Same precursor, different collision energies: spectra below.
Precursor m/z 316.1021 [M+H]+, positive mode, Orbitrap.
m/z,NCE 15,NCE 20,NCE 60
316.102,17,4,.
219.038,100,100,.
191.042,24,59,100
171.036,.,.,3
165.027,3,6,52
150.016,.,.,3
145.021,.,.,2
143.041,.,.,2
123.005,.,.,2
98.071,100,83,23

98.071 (C4H8N3+) rules the low-energy spectrum, and 191.042 (C7H6F3N2O+) rules the high-energy one.
Q: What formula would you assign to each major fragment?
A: 219.038 C8H6F3N2O2+, 191.042 C7H6F3N2O+, 165.027 C5H4F3N2O+, 98.071 C4H8N3+
Q: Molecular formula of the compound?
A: C12H12F3N5O2
Q: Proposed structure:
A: FC(F)(F)c1ccc(=O)n(C(C)C(=O)Nc2cc(C)[nH]n2)n1
